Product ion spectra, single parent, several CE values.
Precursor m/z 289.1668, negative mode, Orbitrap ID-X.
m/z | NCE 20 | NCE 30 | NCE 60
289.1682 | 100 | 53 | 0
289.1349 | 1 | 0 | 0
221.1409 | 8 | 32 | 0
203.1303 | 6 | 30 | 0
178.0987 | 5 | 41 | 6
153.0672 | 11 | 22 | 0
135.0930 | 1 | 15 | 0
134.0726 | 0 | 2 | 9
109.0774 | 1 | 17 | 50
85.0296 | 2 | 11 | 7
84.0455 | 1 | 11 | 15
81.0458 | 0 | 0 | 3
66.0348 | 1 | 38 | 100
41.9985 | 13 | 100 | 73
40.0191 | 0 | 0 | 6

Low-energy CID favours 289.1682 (C15H21N4O2-), whereas high-energy CID favours 66.0348 (C4H4N-).
adduct: [M-H]-
fragments: 221.1409 C11H17N4O-; 203.1303 C11H15N4-; 178.0987 C9H12N3O-; 153.0672 C7H9N2O2-; 135.0930 C8H11N2-; 109.0774 C6H9N2-; 84.0455 C4H6NO-; 66.0348 C4H4N-
formula: C15H22N4O2
smiles: CC(C)c1cc(C(=O)N2CCN(C(=O)C3CC3)CC2)n[nH]1
